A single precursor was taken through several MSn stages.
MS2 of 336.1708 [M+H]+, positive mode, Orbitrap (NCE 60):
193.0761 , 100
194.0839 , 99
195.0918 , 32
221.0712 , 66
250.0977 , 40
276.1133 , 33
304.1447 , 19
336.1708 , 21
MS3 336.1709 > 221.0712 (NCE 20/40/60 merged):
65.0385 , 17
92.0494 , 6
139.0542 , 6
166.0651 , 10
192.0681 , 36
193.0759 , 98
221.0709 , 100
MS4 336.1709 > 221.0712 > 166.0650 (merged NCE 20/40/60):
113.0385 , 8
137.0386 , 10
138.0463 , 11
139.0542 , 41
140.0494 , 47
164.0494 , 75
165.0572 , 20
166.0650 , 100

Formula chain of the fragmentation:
C20H22N3O2+ -(C6H13NO)-> C14H9N2O+ -(C2HNO)-> C12H8N+
FORMULA: C20H21N3O2
SMILES: c1cc(C(=O)N2CCCC(OC)C2)ccc1-n1cnc2ccccc21
